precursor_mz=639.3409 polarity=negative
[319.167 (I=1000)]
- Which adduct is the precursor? [2M-H]-
- State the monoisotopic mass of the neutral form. 320.1736
- What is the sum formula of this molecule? C17H24N2O4
- MS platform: Bruker timsTOF Pro 2
- Collision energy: 20 eV
- Collision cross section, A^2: 252.4
